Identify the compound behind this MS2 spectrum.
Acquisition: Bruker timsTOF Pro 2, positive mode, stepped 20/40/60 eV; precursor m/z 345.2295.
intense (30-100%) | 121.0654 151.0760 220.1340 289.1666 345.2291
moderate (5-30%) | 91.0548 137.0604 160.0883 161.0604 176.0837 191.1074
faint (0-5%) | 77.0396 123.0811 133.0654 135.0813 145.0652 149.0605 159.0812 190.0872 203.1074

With [M+H]+ as the ion type, we get M = 345.2295 - 1.0073 = 344.2222.
Mass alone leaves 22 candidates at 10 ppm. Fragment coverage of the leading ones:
C16H29FN4O3 -0.4 ppm, 99%
C12H28N10S +0.9 ppm, 98%
C19H28N4O2 +2.9 ppm, 100%
C14H29ClN8 +5.4 ppm, 99%
No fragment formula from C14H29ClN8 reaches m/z 123.0811, yet C19H28N4O2 explains it as C8H11O+.
Consensus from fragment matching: C19H28N4O2 (+2.9 ppm error, RDBE 8).
Taking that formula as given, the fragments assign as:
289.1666 C15H21N4O2+, loss of butene (C4H8)
220.1340 C13H18NO2+, loss of C6H11N3
191.1074 C12H15O2+, loss of C7H14N4
160.0883 C9H10N3+, loss of C10H19NO2
151.0760 C9H11O2+, loss of C10H18N4
121.0654 C8H9O+, loss of C11H20N4O
91.0548 C7H7+, loss of C12H22N4O2; benzyl/tropylium
Fragment-to-structure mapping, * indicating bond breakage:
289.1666 *n1ncnc1CN1CCCC1c1cc(OC)ccc1OC
220.1340 *CN1CCCC1c1cc(OC)ccc1OC
191.1074 *CCCC(*)c1cc(OC)ccc1OC
151.0760 *C(*)c1cc(OC)ccc1OC
Spectrum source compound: COc1ccc(OC)c(C2CCCN2Cc2ncnn2C(C)(C)C)c1, C19H28N4O2.
